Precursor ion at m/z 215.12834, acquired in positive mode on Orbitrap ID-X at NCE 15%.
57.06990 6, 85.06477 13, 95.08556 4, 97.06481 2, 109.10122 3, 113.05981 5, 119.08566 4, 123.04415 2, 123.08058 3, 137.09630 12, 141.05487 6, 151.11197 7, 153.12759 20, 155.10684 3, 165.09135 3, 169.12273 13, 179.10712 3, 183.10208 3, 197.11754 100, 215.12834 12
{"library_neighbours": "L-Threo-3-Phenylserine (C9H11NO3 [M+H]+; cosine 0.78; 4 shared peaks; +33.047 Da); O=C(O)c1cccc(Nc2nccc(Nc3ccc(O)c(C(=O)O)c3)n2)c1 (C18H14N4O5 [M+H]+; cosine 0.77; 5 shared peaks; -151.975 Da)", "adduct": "[M+H]+", "formula": "C11H18O4", "fragments": "197.11754 C11H17O3+, 153.12759 C10H17O+, 85.06477 C5H9O+", "class": "Organoheterocyclic compounds > Pyrans > Pyranones and derivatives", "np_class": "Polyketides; Cyclic polyketides; 2-pyrone derivatives", "name": "Pestalotin", "smiles": "CCCCC(O)C1CC(OC)=CC(=O)O1"}
